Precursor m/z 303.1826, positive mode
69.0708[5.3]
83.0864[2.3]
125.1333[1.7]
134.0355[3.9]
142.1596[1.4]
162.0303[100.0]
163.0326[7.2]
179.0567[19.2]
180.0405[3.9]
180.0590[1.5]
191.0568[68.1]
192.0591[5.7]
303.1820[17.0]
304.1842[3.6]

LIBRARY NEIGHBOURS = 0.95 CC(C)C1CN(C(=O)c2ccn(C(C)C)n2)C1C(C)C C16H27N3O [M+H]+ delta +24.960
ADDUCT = [M+H]+
FORMULA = C16H22N4O2
FRAGMENTS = 191.0568 C8H7N4O2+; 179.0567 C7H7N4O2+; 162.0303 C7H4N3O2+
SMILES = CC(C)C1CN(C(=O)c2ccc3[nH]c(=O)[nH]c3n2)C1C(C)C
INSTRUMENT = Bruker timsTOF Pro 2
COLLISION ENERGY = 20 eV
